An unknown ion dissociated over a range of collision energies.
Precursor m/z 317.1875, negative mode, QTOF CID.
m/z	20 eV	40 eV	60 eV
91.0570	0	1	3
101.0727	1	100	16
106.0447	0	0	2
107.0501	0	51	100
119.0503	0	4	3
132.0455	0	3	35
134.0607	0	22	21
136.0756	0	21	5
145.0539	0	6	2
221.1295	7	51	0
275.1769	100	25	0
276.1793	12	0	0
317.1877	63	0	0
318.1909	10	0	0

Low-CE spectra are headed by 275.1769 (C16H23N2O2-); high-CE spectra are headed by 107.0501 (C7H7O-).
Precursor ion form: [M-H]-
What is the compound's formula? C18H26N2O3
Name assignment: N-{[2-(cyclopropylmethoxy)-4-methylphenyl]methyl}-2-acetamido-2-methylpropanamide
Please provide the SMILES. CC(=O)NC(C)(C)C(=O)NCc1ccc(C)cc1OCC1CC1
